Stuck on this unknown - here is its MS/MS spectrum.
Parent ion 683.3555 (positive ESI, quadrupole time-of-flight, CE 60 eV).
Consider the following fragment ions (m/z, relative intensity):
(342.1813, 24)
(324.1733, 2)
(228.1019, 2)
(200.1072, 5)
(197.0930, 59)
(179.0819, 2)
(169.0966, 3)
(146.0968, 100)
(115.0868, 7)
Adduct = [2M+H]+
Neutral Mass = 341.1739
Fragments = 342.1813 C19H24N3O3+; 197.0930 C9H13N2O3+; 146.0968 C10H12N+
Formula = C19H23N3O3
Smiles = c1cc2c(cc1N1CC(C(=O)NC3CCCNC3=O)CC1=O)CCC2
